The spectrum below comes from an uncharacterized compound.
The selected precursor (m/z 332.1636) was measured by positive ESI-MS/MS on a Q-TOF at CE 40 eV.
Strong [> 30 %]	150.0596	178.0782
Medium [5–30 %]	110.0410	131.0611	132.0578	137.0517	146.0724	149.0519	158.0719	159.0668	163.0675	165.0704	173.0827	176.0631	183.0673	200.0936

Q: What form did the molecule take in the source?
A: [M+H]+
Q: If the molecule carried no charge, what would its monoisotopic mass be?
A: 331.1557
Q: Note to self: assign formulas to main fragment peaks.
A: 178.0782 C9H9FN3+, 173.0827 C9H9N4+, 110.0410 C6H5FN+
Q: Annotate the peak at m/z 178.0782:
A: C9H9FN3+
Q: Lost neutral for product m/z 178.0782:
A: C6H10N4O
Q: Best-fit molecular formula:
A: C15H18FN7O
Q: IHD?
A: 10
Q: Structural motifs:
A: aniline nitrogen, benzene ring, aryl fluoride
Q: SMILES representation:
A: Cc1nnnn1-c1cc(NCc2noc(CC(C)C)n2)ccc1F
Q: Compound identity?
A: 4-fluoro-3-(5-methyl-1H-1,2,3,4-tetrazol-1-yl)-N-{[5-(2-methylpropyl)-1,2,4-oxadiazol-3-yl]methyl}aniline
